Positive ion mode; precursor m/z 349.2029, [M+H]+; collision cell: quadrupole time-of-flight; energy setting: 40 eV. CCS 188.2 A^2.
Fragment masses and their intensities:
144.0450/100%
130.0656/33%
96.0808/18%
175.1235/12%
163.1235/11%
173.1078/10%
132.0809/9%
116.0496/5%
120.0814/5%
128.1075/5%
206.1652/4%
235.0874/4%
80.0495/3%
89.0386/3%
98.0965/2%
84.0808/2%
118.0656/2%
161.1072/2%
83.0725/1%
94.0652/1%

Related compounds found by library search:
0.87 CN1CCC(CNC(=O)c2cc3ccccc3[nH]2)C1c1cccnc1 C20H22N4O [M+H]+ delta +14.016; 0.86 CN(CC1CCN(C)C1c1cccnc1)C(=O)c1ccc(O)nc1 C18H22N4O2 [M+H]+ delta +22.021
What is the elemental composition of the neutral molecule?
C21H24N4O
RDBE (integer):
12
Substructure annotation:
amide, tertiary amine, benzene ring, pyridine, indole, pyrrolidine
What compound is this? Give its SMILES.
CN(CC1CCN(C)C1c1cccnc1)C(=O)c1cc2ccccc2[nH]1
